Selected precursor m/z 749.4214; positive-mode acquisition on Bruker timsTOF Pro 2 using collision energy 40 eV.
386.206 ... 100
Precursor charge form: [2M+Na]+. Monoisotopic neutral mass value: 363.2158. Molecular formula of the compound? C19H29N3O4. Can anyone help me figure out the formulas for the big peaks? 386.206 C19H29N3NaO4+.
